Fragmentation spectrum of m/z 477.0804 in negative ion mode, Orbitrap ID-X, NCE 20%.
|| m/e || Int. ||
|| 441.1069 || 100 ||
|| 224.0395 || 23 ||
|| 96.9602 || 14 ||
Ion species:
[M+Cl]-
Formula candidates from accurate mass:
C21H19FN4O4S (-0.2 ppm), C24H24ClO4P (+2.1 ppm), C30H19O2P (-2.9 ppm), C15H30Cl2F2N2O2S2 (+3.7 ppm), C19H24FN2O5PS (-4.0 ppm); 153 CHNOPSFCl formulas within 5 ppm
Neutral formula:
C21H19FN4O4S
Which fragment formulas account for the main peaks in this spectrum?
96.9602 HO4S-
Enter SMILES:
CC1(c2ccc(S(C)(=O)=O)cc2)NC(=O)N(Cc2ccn(-c3ccccc3F)n2)C1=O
